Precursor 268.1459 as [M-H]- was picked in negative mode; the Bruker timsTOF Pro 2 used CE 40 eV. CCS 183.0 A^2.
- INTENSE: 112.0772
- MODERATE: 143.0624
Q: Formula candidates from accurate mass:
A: C16H19N3O (+1.4 ppm), C8H23N5O3S (+3.8 ppm), C12H25ClFNO2 (-9.7 ppm); 12 CHNOPSFCl formulas within 10 ppm
Q: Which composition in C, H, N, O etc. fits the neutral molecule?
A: C16H19N3O
Q: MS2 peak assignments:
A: 143.0624 C9H7N2-; 112.0772 C6H10NO-
Q: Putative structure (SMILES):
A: O=C(NCc1ncc(-c2ccccc2)[nH]1)C1CCCC1
